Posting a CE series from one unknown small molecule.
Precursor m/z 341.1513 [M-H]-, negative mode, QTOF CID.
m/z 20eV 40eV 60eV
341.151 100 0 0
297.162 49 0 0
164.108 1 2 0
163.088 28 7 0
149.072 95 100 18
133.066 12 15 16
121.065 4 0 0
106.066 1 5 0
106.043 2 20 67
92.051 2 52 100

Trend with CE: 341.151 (C19H21N2O4-) dominant early, 92.051 (C6H6N-) dominant late.
Fragments	297.162 C18H21N2O2-, 163.088 C9H11N2O-, 149.072 C8H9N2O-, 133.066 C9H9O-, 106.043 C7H6O-, 92.051 C6H6N-
Formula	C19H22N2O4
Smiles	COc1ccccc1CC(C)N(C)C(=O)c1ccc(C(=O)O)c(C)n1
